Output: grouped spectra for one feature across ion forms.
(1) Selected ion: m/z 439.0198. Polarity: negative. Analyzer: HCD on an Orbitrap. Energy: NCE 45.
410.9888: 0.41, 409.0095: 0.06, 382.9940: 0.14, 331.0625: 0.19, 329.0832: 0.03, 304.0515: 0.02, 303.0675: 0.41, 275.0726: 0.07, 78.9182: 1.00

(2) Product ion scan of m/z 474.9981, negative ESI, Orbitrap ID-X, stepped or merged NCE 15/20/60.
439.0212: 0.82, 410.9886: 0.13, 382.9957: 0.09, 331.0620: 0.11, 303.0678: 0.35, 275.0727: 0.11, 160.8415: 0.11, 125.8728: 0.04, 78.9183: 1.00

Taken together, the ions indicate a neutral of 440.0271 from 439.0198 as [M-H]-; 440.0287 from 474.9981 as [M+Cl]-.
Q: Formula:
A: C20H14BrFN4O2
Q: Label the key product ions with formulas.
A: from the [M-H]- precursor, 410.9888 C18H9BrFN4O2-, 382.9940 C20H8BrN4-, 331.0625 C18H8FN4O2-, 303.0675 C20H7N4-, 78.9182 Br-
Q: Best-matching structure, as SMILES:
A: Fc1ccc(-c2nc3cnc(Br)cn3c2Nc2ccc3c(c2)OCCO3)cc1
Q: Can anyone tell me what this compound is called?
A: 6-bromo-N-(2,3-dihydro-1,4-benzodioxin-6-yl)-2-(4-fluorophenyl)imidazo[1,2-a]pyrazin-3-amine
